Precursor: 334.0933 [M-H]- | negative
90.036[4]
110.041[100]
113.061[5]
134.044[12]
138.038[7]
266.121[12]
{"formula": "C14H19F2NO4S", "fragments": "113.061 C6H9O2-", "smiles": "O=S(=O)(Cc1c(F)cccc1F)NCC1(CO)CCOCC1", "instrument": "Bruker timsTOF Pro 2", "collision_energy": "40 eV", "ccs": "180.1"}
